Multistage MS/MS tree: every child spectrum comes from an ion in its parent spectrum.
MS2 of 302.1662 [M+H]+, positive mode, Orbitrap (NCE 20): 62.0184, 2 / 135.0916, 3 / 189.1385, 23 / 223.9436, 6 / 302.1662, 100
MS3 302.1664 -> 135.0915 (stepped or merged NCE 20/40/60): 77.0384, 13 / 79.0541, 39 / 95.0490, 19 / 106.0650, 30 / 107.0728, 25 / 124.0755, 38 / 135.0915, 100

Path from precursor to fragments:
C17H21FN3O+ -(C9H10FNO)-> C8H11N2+
Question: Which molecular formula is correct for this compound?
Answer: C17H20FN3O
Question: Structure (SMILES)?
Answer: c1(CN2CCC(COc3ccc(F)cn3)C2)cccc(C)n1
Question: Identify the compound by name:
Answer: 2-[(3-{[(5-fluoropyridin-2-yl)oxy]methyl}pyrrolidin-1-yl)methyl]-6-methylpyridine
